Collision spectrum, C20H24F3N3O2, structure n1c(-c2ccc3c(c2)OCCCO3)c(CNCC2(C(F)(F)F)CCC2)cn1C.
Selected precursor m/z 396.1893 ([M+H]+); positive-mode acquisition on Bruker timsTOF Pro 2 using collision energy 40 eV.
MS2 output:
high (above 30% of base peak) | 243.113 [C14H15N2O2+]
mid (5-30%) | 132.045	169.077 [C11H9N2+]	185.074	185.108	202.071
low (below 5%) | 188.090
CCS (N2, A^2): 274.8
